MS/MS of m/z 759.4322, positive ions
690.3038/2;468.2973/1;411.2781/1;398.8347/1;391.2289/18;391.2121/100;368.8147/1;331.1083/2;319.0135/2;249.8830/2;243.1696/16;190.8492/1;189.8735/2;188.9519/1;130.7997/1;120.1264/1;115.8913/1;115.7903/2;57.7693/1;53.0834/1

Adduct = [2M+Na]+
Formula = C21H28N4O2
Rdbe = 10
Instrument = Bruker timsTOF Pro 2
Collision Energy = 20/40/60 eV combined
Ccs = 274.8
